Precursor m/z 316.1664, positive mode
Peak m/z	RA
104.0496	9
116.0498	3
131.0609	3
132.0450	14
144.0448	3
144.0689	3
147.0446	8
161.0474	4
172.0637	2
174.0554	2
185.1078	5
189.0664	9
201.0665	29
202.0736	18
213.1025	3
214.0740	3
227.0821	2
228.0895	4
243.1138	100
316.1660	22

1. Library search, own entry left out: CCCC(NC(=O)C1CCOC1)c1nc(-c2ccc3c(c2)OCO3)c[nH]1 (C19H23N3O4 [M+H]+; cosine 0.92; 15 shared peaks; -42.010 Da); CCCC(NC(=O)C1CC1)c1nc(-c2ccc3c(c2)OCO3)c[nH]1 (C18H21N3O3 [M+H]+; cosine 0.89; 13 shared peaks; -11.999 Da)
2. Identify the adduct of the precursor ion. [M+H]+
3. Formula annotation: C17H21N3O3
4. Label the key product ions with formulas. 243.1138 C14H15N2O2+, 202.0736 C11H10N2O2+, 201.0665 C11H9N2O2+
5. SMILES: CCCC(NC(=O)CC)c1nc(-c2ccc3c(c2)OCO3)c[nH]1
6. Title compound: N-{1-[4-(1,3-dioxaindan-5-yl)-1H-imidazol-2-yl]butyl}propanamide
7. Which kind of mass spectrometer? Bruker timsTOF Pro 2
8. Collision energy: stepped 20/40/60 eV
9. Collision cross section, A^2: 180.3
